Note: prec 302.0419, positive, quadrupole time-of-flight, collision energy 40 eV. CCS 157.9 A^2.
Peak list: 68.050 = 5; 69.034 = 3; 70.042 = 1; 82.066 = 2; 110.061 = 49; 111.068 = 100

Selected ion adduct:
[M+H]+
Proposed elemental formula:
C13H13ClFNO2S
Please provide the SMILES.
Cc1nc(CS(=O)Cc2c(F)cccc2Cl)oc1C
